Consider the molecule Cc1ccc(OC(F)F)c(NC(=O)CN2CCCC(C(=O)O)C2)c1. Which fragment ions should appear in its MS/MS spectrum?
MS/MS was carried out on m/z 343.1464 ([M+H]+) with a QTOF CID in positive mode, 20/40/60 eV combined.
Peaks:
96.081	23
99.044	123
124.076	92
142.087	999
152.071	46
343.147	447
